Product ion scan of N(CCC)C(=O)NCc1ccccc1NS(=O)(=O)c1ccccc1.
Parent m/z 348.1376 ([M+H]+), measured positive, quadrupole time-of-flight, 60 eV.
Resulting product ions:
77.039 19
104.050 9
117.058 7
121.076 7
147.056 5
165.070 11
166.070 5
167.074 100
180.081 78
182.096 12
CCS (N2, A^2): 179.0
